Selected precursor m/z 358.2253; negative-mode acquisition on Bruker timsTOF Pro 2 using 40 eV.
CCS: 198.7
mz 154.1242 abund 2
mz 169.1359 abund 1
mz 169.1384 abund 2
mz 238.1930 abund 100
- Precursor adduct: [M-H]-
- Which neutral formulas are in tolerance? C19H29N5O2 (+1.3 ppm), C16H33ClF3N3 (+3.0 ppm), C17H34N3O3P (-3.3 ppm); 20 CHNOPSFCl formulas within 10 ppm
- What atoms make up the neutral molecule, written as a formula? C19H29N5O2
- Can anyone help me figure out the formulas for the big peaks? 238.1930 C13H24N3O-
- Putative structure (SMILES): c1ccc(NC(=O)N2CCN(CC(=O)NC3CCCC(C)C3)CC2)cn1
